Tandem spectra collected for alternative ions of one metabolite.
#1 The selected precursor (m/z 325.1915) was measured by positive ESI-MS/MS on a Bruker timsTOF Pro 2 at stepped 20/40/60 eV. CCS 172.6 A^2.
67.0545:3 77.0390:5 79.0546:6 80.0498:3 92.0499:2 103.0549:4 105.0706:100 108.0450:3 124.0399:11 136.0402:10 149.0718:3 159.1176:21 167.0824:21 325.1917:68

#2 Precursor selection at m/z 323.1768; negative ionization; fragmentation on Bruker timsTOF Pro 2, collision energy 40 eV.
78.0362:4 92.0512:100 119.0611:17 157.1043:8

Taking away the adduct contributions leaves 324.1842 from 325.1915 as [M+H]+; 324.1841 from 323.1768 as [M-H]-.
Q: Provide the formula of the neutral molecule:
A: C20H24N2O2
Q: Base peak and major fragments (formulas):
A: from the [M+H]+ precursor, 167.0824 C8H11N2O2+, 159.1176 C12H15+, 136.0402 C7H6NO2+, 124.0399 C6H6NO2+, 105.0706 C8H9+
Q: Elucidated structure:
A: C1(c2ccc(C)cc2)CCCC1N(C)Cc1ncccc1C(=O)O
